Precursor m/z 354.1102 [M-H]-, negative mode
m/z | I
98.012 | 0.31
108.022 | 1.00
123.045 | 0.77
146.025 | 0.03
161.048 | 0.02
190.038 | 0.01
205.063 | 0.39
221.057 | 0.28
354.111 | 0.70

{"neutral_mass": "355.1168", "formula": "C18H17N3O5", "fragments": "123.045 C7H7O2-, 108.022 C4H2N3O-", "smiles": "c1cc(OCC(=O)Nc2nonc2-c2ccc(OC)cc2)ccc1OC", "instrument": "Bruker timsTOF Pro 2", "collision_energy": "20 eV", "ccs": "181.7"}
